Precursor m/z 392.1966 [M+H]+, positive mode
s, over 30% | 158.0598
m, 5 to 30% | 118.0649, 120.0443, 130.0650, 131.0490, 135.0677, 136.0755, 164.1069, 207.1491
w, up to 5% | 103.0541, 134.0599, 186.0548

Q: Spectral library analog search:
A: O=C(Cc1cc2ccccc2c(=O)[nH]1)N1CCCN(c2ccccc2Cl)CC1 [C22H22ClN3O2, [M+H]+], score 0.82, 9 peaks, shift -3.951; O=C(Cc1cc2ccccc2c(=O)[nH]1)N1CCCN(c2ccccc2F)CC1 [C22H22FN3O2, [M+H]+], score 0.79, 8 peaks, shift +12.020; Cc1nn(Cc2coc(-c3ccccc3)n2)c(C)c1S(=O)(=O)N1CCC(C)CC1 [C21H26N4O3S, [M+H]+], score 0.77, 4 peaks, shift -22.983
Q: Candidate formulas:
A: C23H25N3O3 (-0.7 ppm), C12H30FN5O6S (-1.9 ppm), C20H26FN3O4 (-3.6 ppm), C12H28ClF2N7O3 (-4.3 ppm); 37 CHNOPSFCl formulas within 5 ppm
Q: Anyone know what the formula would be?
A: C23H25N3O3
Q: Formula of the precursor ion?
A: C23H26N3O3+
Q: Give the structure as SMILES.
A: CCOc1ccccc1N1CCN(C(=O)Cc2cc3ccccc3c(=O)[nH]2)CC1
Q: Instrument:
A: Orbitrap ID-X
Q: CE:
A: 60% (normalized)
